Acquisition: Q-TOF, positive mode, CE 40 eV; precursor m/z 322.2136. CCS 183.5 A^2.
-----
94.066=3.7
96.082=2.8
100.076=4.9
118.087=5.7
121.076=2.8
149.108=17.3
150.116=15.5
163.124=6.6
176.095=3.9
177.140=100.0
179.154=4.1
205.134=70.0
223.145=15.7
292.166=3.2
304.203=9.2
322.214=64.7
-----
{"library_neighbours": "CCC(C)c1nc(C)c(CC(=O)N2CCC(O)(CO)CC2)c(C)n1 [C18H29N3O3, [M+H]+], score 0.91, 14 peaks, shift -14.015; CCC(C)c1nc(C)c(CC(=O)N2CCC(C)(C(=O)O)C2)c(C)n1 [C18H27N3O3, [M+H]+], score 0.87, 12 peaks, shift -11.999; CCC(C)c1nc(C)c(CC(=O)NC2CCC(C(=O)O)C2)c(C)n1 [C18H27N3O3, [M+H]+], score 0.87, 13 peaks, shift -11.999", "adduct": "[M+H]+", "formula": "C17H27N3O3", "fragments": "304.203 C17H26N3O2+; 205.134 C12H17N2O+; 177.140 C11H17N2+; 150.116 C9H14N2+; 149.108 C9H13N2+", "groups": "amide, alcohol, pyrrolidine, pyrimidine", "smiles": "CCC(C)c1nc(C)c(CC(=O)N2CC(O)CC2CO)c(C)n1"}
